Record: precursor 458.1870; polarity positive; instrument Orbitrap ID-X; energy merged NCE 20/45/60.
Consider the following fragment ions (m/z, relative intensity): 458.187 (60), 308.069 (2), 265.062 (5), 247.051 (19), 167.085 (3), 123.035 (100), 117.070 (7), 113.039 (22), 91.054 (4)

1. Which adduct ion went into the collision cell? [M+H]+
2. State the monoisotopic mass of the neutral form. 457.1802
3. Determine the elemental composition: C27H24FN3O3
4. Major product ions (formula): 265.062 C15H9N2O3+; 247.051 C12H8FN2O3+; 117.070 C9H9+; 91.054 C7H7+
5. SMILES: COc1cc(=O)n(-c2ccc(F)cc2)nc1C(=O)NCCC(c1ccccc1)c1ccccc1
